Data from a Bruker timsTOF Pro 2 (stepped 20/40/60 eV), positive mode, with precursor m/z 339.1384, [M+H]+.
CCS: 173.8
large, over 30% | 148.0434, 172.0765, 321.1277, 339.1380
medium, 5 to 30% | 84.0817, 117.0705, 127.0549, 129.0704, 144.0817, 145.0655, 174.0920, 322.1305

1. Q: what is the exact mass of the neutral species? 338.1300
2. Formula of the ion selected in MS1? C16H23N2O4S+
3. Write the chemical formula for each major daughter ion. 321.1277 C16H21N2O3S+, 174.0920 C11H12NO+, 172.0765 C11H10NO+, 148.0434 C5H10NO2S+, 145.0655 C10H9O+, 129.0704 C10H9+, 117.0705 C9H9+, 84.0817 C5H10N+
4. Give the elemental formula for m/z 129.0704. C10H9+
5. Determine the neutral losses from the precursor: H2O (water) to 321.1277
6. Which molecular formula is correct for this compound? C16H22N2O4S
7. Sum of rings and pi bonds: 7
8. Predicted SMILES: CC1CCN(S(=O)(=O)N2CC(C(=O)O)C(c3ccccc3)C2)C1
9. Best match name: rac-(3R,4S)-1-[(3-methylpyrrolidin-1-yl)sulfonyl]-4-phenylpyrrolidine-3-carboxylic acid
